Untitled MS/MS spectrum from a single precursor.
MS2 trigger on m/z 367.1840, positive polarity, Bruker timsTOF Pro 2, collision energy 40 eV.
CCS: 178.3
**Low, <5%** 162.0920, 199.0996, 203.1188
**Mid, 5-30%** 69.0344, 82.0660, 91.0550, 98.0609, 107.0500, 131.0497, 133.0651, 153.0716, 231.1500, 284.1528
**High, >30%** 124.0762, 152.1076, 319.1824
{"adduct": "[M+H]+", "formula": "C19H24F2N2O3", "smiles": "CCOc1ccccc1C(F)(F)C(=O)N1CCC(NC(=O)C2CC2)CC1"}
